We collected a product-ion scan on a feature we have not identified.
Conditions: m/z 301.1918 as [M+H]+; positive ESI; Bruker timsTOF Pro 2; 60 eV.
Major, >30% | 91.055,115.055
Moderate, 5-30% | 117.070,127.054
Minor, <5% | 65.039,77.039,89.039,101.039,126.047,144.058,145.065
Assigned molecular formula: C18H24N2O2. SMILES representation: C#CCOc1ccccc1CN(C)C(C)C(=O)N1CCCC1.
